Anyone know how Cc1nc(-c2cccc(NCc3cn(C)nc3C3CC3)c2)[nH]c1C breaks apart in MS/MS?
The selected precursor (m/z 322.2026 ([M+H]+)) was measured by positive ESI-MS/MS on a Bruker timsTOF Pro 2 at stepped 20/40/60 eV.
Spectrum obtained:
77.0392/4 C6H5+, 93.0576/4 C6H7N+, 94.0656/11 C6H8N+, 95.0634/5, 106.0656/2 C7H8N+, 108.0812/6 C7H10N+, 118.0653/3 C8H8N+, 119.0615/6 C7H7N2+, 120.0684/6 C7H8N2+, 135.0921/41 C8H11N2+, 159.0921/2 C10H11N2+, 160.0999/14, 186.1029/4 C11H12N3+, 187.1108/11 C11H13N3+, 200.1187/12 C12H14N3+, 322.2036/100 C19H24N5+
CCS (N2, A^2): 176.9
